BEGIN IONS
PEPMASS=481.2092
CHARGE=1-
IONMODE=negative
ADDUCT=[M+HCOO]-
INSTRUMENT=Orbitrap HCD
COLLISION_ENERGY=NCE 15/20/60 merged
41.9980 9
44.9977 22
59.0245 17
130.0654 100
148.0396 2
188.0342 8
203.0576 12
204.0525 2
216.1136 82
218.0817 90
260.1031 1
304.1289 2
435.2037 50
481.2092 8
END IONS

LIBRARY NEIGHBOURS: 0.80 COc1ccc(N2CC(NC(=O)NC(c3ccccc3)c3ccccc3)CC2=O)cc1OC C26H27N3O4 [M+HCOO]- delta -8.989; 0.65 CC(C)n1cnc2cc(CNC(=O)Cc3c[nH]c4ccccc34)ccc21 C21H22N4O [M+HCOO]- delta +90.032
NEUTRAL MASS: 436.2111
FORMULA: C24H28N4O4
FRAGMENTS: 435.2037 C24H27N4O4-; 218.0817 C12H12NO3-; 216.1136 C12H14N3O-; 59.0245 CH3N2O-; 41.9980 CNO-
GROUPS: lactam, methoxy, urea, benzene ring, indole
SMILES: COc1ccc(N2CC(NC(=O)NCCn3c(C)cc4ccccc43)CC2=O)cc1OC
